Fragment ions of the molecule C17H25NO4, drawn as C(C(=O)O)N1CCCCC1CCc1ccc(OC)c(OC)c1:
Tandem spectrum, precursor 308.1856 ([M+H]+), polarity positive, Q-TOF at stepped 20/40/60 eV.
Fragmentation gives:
**Major** 308.1867, 151.0761
**Moderate** 107.0497, 177.0915, 262.1808, 191.1071, 135.0447, 233.1542
**Minor** 91.0549, 98.0970, 146.0731, 136.0520
Collision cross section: 168.9
